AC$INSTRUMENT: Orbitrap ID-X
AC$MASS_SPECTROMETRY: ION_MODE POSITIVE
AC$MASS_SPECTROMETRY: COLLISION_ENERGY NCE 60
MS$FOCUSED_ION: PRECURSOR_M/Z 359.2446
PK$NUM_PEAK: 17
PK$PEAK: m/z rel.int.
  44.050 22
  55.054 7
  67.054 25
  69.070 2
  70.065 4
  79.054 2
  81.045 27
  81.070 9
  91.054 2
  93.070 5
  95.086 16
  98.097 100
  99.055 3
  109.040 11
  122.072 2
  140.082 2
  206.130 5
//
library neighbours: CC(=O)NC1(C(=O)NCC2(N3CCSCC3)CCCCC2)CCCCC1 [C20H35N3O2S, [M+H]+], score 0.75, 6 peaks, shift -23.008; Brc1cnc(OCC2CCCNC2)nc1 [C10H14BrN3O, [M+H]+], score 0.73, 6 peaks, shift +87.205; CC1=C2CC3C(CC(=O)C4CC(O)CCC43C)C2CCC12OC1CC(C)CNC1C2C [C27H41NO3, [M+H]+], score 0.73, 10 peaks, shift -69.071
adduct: [M+H]+
formula: C20H30N4O2
rdbe: 8
smiles: CN(C(=O)C1CC2(CCC2)C1)C1CCCN(C(=O)Cc2ccn[nH]2)CC1
